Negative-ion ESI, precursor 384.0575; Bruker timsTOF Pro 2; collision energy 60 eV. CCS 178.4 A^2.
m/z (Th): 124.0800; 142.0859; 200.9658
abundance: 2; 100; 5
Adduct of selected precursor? [M-H]-
Formula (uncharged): C15H20BrN3O4
Structure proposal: COc1ncc(Br)cc1CNC(=O)NC1CCC(C(=O)O)CC1
